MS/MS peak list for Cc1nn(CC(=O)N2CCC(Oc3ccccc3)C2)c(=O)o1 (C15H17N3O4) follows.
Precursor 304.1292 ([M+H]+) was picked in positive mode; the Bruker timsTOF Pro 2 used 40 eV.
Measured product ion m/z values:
strong (>30%): 119.050 [C8H7O+] 217.098 91.055 [C7H7+] 162.056 [C9H8NO2+]
medium (5-30%): 147.081 [C10H11O+] 176.108 [C11H14NO+] 107.050 [C7H7O+] 123.056
